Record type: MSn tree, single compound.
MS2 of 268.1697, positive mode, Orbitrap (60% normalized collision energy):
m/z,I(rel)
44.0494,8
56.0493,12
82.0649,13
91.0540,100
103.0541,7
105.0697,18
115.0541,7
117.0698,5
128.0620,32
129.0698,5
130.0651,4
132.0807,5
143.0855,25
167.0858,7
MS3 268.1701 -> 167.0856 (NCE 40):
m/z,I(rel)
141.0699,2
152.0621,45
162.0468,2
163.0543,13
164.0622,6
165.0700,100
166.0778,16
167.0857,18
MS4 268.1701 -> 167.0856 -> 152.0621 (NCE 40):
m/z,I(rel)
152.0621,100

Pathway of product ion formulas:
C18H22NO+ -(C5H11NO)-> C13H11+ -(CH3)-> C12H8+
1. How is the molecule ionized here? [M+H]+
2. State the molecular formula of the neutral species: C18H21NO
3. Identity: Azacyclonol
4. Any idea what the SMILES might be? OC(c1ccccc1)(c1ccccc1)C1CCNCC1
